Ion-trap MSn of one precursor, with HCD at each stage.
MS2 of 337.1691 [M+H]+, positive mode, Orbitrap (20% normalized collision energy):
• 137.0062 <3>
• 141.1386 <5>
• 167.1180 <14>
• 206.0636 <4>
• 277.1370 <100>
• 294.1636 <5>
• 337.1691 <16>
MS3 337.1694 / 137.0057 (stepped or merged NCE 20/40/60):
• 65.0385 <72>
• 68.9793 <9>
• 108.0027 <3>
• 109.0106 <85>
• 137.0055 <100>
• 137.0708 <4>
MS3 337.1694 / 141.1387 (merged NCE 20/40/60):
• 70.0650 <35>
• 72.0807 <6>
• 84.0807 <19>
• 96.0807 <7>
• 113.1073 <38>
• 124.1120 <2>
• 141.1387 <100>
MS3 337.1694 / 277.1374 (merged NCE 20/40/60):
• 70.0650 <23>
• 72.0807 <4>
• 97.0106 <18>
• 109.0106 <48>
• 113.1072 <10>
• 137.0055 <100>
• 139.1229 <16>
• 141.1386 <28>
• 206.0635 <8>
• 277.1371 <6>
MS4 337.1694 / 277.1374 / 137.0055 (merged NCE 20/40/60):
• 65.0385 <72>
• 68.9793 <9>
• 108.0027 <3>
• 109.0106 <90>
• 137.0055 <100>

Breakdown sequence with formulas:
C16H25N4O2S+, minus C9H20N4O gives C7H5OS+
C16H25N4O2S+, minus C8H8N2O2S gives C8H17N2+
C16H25N4O2S+, minus CH4N2O gives C15H21N2OS+, minus C8H16N2 gives C7H5OS+
1. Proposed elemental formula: C16H24N4O2S
2. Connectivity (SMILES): NC(=O)NC(CC(=O)N1CCC(N2CCCC2)C1)c1cccs1
